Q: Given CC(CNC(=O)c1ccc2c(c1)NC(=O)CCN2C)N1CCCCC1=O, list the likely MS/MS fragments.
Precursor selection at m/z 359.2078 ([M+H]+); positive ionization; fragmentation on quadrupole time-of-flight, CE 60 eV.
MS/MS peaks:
133.0765/100% (C8H9N2+), 203.0824/85% (C11H11N2O2+), 121.0766/21% (C7H9N2+), 175.0869/17% (C10H11N2O+), 147.0926/17% (C9H11N2+)
92.0498/15% (C6H6N+), 106.0655/15% (C7H8N+), 132.0686/11% (C8H8N2+)
Ion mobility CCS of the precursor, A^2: 195.1
